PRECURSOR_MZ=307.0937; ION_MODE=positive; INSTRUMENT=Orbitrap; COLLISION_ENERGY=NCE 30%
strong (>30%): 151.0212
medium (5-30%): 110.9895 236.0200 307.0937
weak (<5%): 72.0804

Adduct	[M+H]+
Formula	C15H18N2OS2
Fragments	151.0212 C8H7OS+
Smiles	CSc1ccccc1C(=O)Nc1nc(C(C)(C)C)cs1
